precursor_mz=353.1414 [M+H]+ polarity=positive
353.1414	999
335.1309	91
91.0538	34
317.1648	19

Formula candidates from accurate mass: C21H21ClN2O (-0.3 ppm), C11H19ClF2N8O (+0.8 ppm), C11H21F5N4OS (-4.3 ppm); 41 CHNOPSFCl formulas within 5 ppm. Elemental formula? C21H21ClN2O. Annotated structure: OC1(c2cc3ccccc3nc2Cl)CCN(Cc2ccccc2)CC1. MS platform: Orbitrap ID-X. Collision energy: NCE 20%.
